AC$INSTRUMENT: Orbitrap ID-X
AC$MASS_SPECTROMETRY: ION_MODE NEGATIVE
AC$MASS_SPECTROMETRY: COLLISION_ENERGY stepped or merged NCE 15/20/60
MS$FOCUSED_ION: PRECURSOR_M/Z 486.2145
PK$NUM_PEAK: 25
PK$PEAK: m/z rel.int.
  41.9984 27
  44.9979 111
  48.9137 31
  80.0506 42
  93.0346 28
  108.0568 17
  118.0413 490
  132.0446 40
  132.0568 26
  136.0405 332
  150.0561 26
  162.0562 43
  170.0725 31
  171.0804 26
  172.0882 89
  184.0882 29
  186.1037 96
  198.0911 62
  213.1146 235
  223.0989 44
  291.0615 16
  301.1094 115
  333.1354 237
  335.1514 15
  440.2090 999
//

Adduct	[M+HCOO]-
Candidate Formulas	C26H27N5O2 (-0.4 ppm), C19H33F2NO8 (-2.6 ppm), C25H31NO6 (+2.6 ppm), C23H28FN5O3 (-3.0 ppm), C14H31N7O9 (-4.6 ppm); 51 CHNOPSFCl formulas within 5 ppm
Formula	C26H27N5O2
Fragments	440.2090 C26H26N5O2-; 136.0405 C7H6NO2-; 118.0413 C6H4N3-
Class	Piperidines
Smiles	c1ccc2c(n1)N=C(NCc1ccccc1)C1(CCCN(C(=O)c3ccccc3OC)C1)N2
